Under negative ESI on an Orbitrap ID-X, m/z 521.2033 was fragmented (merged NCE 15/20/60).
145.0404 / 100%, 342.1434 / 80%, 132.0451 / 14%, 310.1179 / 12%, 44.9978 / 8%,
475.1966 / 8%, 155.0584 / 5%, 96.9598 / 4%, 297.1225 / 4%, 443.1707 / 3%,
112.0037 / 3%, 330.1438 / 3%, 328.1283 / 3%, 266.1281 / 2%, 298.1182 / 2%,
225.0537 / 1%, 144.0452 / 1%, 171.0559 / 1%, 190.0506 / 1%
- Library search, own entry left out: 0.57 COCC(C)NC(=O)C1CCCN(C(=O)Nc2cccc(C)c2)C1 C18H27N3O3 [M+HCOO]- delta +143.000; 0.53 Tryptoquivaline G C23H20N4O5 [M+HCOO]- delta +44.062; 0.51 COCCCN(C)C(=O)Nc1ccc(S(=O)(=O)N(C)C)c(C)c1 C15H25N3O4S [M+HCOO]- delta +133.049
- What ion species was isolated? [M+HCOO]-
- Formulas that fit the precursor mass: C26H28N4O5 (-1.8 ppm), C31H34Cl2 (+2.8 ppm), C17H30F2N10S2 (-2.8 ppm), C15H29F4N8O3P (+3.1 ppm), C13H34FN10O2PS2 (+4.6 ppm); 123 CHNOPSFCl formulas within 5 ppm
- Write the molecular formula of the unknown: C26H28N4O5
- Which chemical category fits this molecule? Organic acids and derivatives > Carboxylic acids and derivatives > Amino acids, peptides, and analogues
- What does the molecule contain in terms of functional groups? ester; lactam; alcohol; methoxy; secondary amine; benzene ring; pyrimidine
- 2D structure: COC(=O)C(CC1(O)c2ccccc2N2C(=O)C(CC(C)C)NC21)n1cnc2ccccc2c1=O
